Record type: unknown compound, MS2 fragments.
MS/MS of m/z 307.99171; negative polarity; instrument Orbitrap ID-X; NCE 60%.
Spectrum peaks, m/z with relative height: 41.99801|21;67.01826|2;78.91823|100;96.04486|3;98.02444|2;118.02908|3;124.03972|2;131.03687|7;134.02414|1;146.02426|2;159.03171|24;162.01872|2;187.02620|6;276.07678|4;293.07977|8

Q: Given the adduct [M-H]-, what is the neutral mass? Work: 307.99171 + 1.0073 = 308.9990 Da.
Allowing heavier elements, C13H12BrNO3 fits at -3.5 ppm (RDBE 8).
Fragment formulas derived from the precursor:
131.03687 C8H5NO-, loss of C5H6BrO2
96.04486 C5H6NO-, loss of C8H5BrO2
78.91823 Br-, loss of C13H11NO3; bromide
41.99801 CNO-, loss of C12H11BrO2; cyanate
Fragment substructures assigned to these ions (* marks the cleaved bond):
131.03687 *CNC(=O)c1ccccc1*
Structure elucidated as O=C(NCC(O)c1ccoc1)c1ccccc1Br; its formula is C13H12BrNO3.
